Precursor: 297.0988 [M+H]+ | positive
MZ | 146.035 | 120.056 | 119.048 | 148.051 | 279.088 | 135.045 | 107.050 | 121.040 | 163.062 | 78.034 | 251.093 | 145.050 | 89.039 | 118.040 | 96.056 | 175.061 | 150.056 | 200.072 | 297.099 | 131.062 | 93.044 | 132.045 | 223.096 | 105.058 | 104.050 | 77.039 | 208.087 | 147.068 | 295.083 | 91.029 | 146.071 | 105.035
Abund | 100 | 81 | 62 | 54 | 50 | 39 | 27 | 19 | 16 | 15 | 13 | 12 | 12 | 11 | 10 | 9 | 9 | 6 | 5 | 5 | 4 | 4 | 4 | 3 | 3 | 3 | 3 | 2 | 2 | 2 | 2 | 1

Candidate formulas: C15H12N4O3 (+2.0 ppm), C12H16ClF3N2O (+4.0 ppm), C11H16F3N2O2P (+4.6 ppm), C10H18FN2O5P (-7.5 ppm); 40 CHNOPSFCl formulas within 10 ppm
Formula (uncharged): C15H12N4O3
Calculated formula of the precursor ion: C15H13N4O3+
Exercise: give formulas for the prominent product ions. 279.088 C15H11N4O2+; 163.062 C7H7N4O+; 148.051 C7H6N3O+; 146.035 C7H4N3O+; 135.045 C8H7O2+; 120.056 C6H6N3+; 119.048 C8H7O+; 107.050 C7H7O+
Predicted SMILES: O=C(O)c1ccc(CNC(=O)c2ccc3nncn3c2)cc1
MS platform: Bruker timsTOF Pro 2
CE: 40 eV
Collision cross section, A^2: 180.1
